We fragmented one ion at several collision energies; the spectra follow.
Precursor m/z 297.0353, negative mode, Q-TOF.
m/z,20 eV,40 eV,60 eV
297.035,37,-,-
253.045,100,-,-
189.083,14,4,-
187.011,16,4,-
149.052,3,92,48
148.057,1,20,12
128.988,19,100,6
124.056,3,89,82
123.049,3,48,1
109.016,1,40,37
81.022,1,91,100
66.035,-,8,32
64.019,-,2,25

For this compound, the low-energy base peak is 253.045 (C11H10FN2O2S-) and the high-energy base peak is 81.022 (C4H3NO-).
Q: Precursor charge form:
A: [M-H]-
Q: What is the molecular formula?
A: C12H11FN2O4S
Q: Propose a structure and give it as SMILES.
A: Cc1cc(F)ccc1NS(=O)(=O)c1c[nH]c(C(=O)O)c1
